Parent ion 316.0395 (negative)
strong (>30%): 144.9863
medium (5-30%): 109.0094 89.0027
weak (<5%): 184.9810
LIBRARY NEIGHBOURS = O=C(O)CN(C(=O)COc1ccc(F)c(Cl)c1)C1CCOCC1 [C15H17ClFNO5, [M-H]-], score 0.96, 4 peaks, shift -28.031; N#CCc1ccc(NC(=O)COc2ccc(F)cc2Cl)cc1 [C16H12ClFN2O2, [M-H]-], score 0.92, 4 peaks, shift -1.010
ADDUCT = [M-H]-
CANDIDATE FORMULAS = C9H9ClF5N5 (+0.4 ppm), C13H13ClFNO5 (+0.5 ppm), C15H7N7S (-5.0 ppm), C9H6F3N7O3 (-5.2 ppm), C17H13ClFNS (+8.4 ppm); 72 CHNOPSFCl formulas within 10 ppm
FORMULA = C13H13ClFNO5
GROUPS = carboxylic acid, amide, benzene ring, morpholine, aryl fluoride, aryl chloride
SMILES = C1OCCN(C(=O)COc2ccc(F)cc2Cl)C1C(=O)O
INSTRUMENT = Bruker timsTOF Pro 2
COLLISION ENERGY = 60 eV
CCS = 168.6
